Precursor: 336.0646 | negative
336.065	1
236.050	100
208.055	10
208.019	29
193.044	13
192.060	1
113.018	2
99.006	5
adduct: [M-H]-
candidate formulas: C18H7N7O (+2.0 ppm), C8H20ClN3O7S (+2.5 ppm), C12H14F3N3O3S (+3.2 ppm), C11H16FN3O6S (-7.4 ppm), C18H12FN3OS (+10.0 ppm); 95 CHNOPSFCl formulas within 10 ppm
formula: C12H14F3N3O3S
fragments: 236.050 C10H10N3O2S-, 208.019 C8H6N3O2S-, 193.044 C9H9N2OS-
smiles: Cc1csc(NC(=O)C2CCCN2C(=O)OCC(F)(F)F)n1
instrument: Bruker timsTOF Pro 2
collision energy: 20 eV
ccs: 172.1
